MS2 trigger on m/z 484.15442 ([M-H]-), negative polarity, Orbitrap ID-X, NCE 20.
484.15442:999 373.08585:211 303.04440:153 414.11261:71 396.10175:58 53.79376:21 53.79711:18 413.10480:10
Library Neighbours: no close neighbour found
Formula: C24H25ClFN5O3
Fragments: 373.08585 C21H14ClN4O-
Groups: amide; tertiary amine; aniline nitrogen; benzene ring; pyrimidine; aryl fluoride; aryl chloride
Smiles: CN(C)CC=CC(=O)Nc1cc2c(Nc3ccc(F)c(Cl)c3)ncnc2cc1OC1CCOC1
Name: Afatinib
